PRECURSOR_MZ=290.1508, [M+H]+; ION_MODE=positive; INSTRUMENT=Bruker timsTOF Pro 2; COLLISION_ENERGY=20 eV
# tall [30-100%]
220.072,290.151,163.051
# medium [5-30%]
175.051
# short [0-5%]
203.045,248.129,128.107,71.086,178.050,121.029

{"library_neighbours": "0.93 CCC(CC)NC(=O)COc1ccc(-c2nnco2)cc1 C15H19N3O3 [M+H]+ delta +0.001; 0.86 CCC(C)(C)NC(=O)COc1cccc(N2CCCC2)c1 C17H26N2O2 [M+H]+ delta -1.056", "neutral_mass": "289.1426", "formula": "C15H19N3O3", "rdbe": "8", "groups": "amide, benzene ring", "name": "N-(3-methylbutan-2-yl)-2-[4-(1,3,4-oxadiazol-2-yl)phenoxy]acetamide", "smiles": "CC(C)C(C)NC(=O)COc1ccc(-c2nnco2)cc1"}
